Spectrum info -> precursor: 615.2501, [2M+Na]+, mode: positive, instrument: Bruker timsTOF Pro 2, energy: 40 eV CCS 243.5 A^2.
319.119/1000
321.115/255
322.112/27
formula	C15H21ClN2O2
